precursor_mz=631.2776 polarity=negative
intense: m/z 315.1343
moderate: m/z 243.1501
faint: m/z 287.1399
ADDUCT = [2M-H]-
NEUTRAL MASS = 316.1423
FORMULA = C17H20N2O4
FRAGMENTS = 315.1343 C17H19N2O4-, 243.1501 C15H19N2O-
SMILES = O=C(O)C(=O)N1CCN(C(=O)Cc2ccc3c(c2)CCC3)CC1
INSTRUMENT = Bruker timsTOF Pro 2
COLLISION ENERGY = 20 eV
CCS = 239.0
